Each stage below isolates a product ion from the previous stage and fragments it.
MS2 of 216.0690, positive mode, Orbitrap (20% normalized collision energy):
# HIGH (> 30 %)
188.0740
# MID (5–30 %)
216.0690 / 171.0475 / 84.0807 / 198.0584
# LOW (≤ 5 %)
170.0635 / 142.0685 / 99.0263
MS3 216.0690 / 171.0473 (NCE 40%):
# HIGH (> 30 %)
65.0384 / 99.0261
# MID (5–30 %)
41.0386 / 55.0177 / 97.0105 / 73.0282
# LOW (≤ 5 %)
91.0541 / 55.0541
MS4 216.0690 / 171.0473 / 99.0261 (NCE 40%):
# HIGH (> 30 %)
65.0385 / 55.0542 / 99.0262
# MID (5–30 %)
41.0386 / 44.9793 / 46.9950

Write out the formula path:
C9H14NO3S+, minus CH3NO gives C8H11O2S+, minus C3H4O2 gives C5H7S+
1. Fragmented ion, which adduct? [M+H]+
2. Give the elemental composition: C9H13NO3S
3. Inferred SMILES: O=C(O)C1CSC2(CCCC2)C(=O)N1
4. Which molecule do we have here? (8S)-10-OXO-6-THIA-9-AZASPIRO[4.5]DECANE-8-CARBOXYLIC ACID
